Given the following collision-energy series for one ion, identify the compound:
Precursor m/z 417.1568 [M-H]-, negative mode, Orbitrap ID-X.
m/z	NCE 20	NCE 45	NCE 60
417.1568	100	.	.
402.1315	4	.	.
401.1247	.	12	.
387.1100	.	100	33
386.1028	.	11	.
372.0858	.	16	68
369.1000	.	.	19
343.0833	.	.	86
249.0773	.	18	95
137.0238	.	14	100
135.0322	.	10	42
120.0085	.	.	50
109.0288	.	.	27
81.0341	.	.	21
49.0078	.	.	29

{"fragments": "401.1247 C22H17N4O4-, 387.1100 C21H15N4O4-, 386.1028 C21H14N4O4-, 369.1000 C21H13N4O3-, 249.0773 C14H9N4O-", "formula": "C23H22N4O4", "smiles": "COc1cc(C(=O)Nc2ccc(-c3cn4ccc(C)nc4n3)cc2)cc(OC)c1OC"}
